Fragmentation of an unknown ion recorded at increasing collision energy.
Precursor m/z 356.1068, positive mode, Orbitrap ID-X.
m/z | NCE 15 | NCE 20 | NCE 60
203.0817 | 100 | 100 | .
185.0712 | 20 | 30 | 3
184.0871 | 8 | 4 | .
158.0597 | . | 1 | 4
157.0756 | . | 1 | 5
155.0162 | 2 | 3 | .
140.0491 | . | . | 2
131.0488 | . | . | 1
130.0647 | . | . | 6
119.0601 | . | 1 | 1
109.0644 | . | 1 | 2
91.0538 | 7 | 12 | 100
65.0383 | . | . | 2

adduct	[M+H]+
fragments	185.0712 C11H9N2O+; 91.0538 C7H7+
formula	C18H17N3O3S
smiles	c1cc(C)ccc1S(=O)(=O)NC(=O)c1ccn(Cc2ccccc2)n1
